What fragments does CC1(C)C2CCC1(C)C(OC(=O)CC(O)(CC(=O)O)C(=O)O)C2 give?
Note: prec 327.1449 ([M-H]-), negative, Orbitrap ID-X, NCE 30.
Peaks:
* 44.9978	10 "CHO2-"
* 87.0085	21 "C3H3O3-"
* 111.0084	100 "C5H3O3-"
* 173.0082	8 "C6H5O6-"
* 265.1455	7
* 327.1442	7 "C16H23O7-"
